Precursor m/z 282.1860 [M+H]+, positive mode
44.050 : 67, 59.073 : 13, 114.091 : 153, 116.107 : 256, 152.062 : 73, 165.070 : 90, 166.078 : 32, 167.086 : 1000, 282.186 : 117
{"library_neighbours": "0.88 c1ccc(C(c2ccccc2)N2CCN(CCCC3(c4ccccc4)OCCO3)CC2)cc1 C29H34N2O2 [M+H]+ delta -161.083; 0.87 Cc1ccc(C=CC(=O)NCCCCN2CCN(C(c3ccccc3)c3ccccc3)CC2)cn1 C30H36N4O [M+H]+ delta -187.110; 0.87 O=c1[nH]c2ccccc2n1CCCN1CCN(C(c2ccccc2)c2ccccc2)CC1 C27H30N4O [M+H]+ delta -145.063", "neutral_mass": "281.1780", "candidate_formulas": "C16H24FNO2 (-1.4 ppm), C19H23NO (+2.7 ppm), C9H24FN7S (-3.8 ppm), C9H21F2N7O (+4.1 ppm); 5 CHNOPSFCl formulas within 5 ppm", "formula": "C19H23NO", "smiles": "CN1CCC(OC(c2ccccc2)c2ccccc2)CC1", "name": "diphenylpyraline", "instrument": "Orbitrap ID-X", "collision_energy": "NCE 45%"}
